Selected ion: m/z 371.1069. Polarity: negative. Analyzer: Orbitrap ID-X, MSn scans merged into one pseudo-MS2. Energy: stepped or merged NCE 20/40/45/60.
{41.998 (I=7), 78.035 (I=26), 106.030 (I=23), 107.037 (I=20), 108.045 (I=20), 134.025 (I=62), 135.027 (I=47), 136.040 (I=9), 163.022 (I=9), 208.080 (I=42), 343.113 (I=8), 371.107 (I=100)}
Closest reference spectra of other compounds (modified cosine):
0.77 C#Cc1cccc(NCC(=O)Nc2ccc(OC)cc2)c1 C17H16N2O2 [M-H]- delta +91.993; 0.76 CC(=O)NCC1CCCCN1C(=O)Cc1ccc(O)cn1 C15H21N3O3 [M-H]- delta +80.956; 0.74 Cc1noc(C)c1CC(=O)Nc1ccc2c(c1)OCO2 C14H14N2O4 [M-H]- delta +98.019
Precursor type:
[M-H]-
Mass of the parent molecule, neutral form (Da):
372.1144
Candidate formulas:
C19H20N2O4S (-0.5 ppm), C20H21FN2S2 (+3.1 ppm), C22H19F3S (-4.8 ppm); 69 CHNOPSFCl formulas within 5 ppm
Which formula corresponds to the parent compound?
C19H20N2O4S
PRECURSOR_FORMULA:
C19H19N2O4S-
Compound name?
N5-(2H-1,3-BENZODIOXOL-5-YL)-N2,N2-DIMETHYL-4,5,6,7-TETRAHYDRO-1-BENZOTHIOPHENE-2,5-DICARBOXAMIDE
Putative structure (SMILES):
CN(C)C(=O)c1cc2c(s1)CCC(C(=O)Nc1ccc3c(c1)OCO3)C2
